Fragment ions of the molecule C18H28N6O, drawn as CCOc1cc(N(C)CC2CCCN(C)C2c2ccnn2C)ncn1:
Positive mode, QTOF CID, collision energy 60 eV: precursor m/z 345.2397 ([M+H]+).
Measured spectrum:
68.013: 0.14 / 82.029: 0.11 / 94.065: 0.05 / 95.024: 0.59 / 95.061: 0.05 / 95.073: 0.05 / 96.081: 0.08 / 110.097: 0.65 / 111.056: 0.21 / 123.056: 0.39 / 138.067: 1.00 / 166.098: 0.26
